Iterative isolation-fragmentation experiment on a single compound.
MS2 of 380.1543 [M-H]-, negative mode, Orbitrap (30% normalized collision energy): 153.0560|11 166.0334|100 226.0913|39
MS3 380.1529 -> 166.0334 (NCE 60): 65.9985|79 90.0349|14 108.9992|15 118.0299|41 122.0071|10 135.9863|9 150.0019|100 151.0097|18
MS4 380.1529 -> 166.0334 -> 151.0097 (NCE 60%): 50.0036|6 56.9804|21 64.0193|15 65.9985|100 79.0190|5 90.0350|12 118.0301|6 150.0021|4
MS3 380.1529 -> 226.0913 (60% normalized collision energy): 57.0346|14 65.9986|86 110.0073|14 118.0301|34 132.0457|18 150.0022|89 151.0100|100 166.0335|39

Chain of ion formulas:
C19H26NO5S- -(C11H18O4)-> C8H8NOS- -(CH3)-> C7H5NOS-
C19H26NO5S- -(C8H10O3)-> C11H16NO2S-
formula: C19H27NO5S
smiles: CCc1c(C)sc(NC(=O)C2CCCCC2C(=O)O)c1C(=O)OC(C)C
